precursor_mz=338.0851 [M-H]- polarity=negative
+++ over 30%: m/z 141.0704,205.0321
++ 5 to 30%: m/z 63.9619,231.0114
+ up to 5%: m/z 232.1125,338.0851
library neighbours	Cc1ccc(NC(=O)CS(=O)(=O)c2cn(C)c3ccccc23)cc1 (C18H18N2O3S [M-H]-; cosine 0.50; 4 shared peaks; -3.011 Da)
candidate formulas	C19H17NO3S (-1.6 ppm), C16H15F2NO5 (+1.6 ppm), C12H14FN7O2S (+3.0 ppm); 39 CHNOPSFCl formulas within 5 ppm
formula	C19H17NO3S
precursor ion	C19H16NO3S-
smiles	Cc1cccc(NC(=O)CS(=O)(=O)c2ccc3ccccc3c2)c1
instrument	Orbitrap ID-X
collision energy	NCE 30
